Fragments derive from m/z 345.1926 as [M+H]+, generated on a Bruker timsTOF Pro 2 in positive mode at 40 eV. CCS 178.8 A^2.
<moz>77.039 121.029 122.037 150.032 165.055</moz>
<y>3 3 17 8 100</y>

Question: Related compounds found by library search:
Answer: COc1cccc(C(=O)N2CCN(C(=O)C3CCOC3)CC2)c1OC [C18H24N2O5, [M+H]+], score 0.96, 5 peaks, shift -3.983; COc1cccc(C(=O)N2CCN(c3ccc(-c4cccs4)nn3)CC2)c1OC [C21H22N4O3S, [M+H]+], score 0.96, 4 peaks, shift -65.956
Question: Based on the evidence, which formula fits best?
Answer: C18H24N4O3
Question: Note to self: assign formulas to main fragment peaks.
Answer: 165.055 C9H9O3+; 121.029 C7H5O2+
Question: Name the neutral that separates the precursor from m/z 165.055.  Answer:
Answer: C9H16N4
Question: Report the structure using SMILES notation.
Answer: CCn1cnnc1C1CCN(C(=O)c2cccc(OC)c2OC)CC1
